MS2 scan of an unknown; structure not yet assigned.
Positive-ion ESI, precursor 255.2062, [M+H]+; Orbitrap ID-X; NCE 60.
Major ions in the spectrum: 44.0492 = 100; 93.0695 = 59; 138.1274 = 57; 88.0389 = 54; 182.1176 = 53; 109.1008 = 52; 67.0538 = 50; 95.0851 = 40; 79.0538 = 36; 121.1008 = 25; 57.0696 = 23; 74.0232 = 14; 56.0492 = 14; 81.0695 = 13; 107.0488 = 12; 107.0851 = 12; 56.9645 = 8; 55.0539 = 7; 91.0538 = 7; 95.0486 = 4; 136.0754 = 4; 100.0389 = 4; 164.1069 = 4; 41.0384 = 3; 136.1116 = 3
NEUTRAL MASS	254.1994
PRECURSOR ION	C14H27N2O2+
DIAGNOSTIC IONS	57.0696 = butyl cation
FORMULA	C14H26N2O2
RDBE	3
SMILES	CC(C)(C)OC(=O)N1CCC2(CCC(N)C2)CC1
